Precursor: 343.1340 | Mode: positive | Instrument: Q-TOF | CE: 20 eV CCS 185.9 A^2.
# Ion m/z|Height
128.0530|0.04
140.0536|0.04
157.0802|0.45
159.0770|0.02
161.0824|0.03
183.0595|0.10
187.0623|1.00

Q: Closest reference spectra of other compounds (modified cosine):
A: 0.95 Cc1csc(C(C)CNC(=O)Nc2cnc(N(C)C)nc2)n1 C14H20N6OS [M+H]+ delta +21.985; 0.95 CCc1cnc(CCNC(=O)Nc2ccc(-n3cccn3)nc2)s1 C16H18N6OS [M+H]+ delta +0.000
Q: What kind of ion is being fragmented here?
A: [M+H]+
Q: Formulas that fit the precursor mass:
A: C16H24ClN2O2P (+1.0 ppm), C10H17F3N6O4 (+1.1 ppm), C16H18N6OS (+1.3 ppm), C10H21Cl2FN8 (+5.0 ppm); 73 CHNOPSFCl formulas within 10 ppm
Q: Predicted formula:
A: C16H18N6OS
Q: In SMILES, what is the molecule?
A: Cc1cnc(C(C)CNC(=O)Nc2ccc(-n3cccn3)nc2)s1
